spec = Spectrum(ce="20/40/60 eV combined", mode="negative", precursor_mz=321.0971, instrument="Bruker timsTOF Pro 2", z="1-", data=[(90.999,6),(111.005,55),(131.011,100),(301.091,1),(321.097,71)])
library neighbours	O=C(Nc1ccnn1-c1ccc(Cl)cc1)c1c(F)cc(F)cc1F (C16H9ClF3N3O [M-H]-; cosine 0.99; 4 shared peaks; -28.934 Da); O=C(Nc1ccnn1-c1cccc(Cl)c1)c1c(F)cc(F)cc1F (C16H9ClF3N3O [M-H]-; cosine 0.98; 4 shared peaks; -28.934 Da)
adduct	[M-H]-
candidate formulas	C15H13F3N4O (+0.7 ppm), C14H24Cl2N2S (+2.0 ppm), C13H18F3N2O2P (-4.4 ppm), C20H18O2S (+5.0 ppm), C10H20ClN6O2P (-9.4 ppm); 67 CHNOPSFCl formulas within 10 ppm
formula	C15H13F3N4O
name	2,3,4-trifluoro-N-[4-(pyrrolidin-1-yl)pyrimidin-5-yl]benzamide
smiles	O=C(Nc1cncnc1N1CCCC1)c1ccc(F)c(F)c1F
